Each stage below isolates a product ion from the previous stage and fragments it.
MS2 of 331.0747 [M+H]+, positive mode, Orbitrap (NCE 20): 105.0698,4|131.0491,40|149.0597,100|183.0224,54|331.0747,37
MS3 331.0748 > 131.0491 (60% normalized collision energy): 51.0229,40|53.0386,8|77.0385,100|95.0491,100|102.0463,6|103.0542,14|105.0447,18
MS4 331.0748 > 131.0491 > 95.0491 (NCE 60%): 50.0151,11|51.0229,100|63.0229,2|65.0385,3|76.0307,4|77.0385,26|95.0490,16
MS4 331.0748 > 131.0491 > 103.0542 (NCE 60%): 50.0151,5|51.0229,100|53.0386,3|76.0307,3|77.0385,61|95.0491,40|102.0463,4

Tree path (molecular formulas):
C16H15N2O4S+ -(C7H8N2O3S)-> C9H7O+ -(C3)-> C6H7O+
C16H15N2O4S+ -(C7H8N2O3S)-> C9H7O+ -(CO)-> C8H7+
Empirical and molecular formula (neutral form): C16H14N2O4S. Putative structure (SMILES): N#Cc1ccccc1S(=O)(=O)NCCc1cccc(C(=O)O)c1.
